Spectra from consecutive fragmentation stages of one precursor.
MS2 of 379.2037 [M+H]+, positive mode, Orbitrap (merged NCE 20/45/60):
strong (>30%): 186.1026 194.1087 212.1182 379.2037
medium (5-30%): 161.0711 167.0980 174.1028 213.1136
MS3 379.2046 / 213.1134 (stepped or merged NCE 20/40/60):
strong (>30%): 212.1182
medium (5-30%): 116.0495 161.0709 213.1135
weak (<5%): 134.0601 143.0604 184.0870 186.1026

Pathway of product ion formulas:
C21H24FN6+, minus C9H11FN2 gives C12H13N4+
- Empirical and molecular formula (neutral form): C21H23FN6
- Structure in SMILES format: Cc1nc(C2CC2)nc(N2CCN(c3nc4c(cc3C#N)CCC4)CC2)c1F
